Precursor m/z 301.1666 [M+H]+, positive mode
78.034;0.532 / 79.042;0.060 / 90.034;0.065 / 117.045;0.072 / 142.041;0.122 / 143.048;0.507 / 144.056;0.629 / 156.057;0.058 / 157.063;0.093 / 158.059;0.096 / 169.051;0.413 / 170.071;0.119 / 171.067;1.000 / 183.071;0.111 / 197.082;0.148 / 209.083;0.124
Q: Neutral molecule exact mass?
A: 300.1586
Q: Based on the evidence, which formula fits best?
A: C16H20N4O2
Q: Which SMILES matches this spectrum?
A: N#Cc1c(N2CCC(OCCCO)CC2)nc2ccccn12
Q: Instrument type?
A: Bruker timsTOF Pro 2
Q: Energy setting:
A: 60 eV
Q: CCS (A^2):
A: 167.1
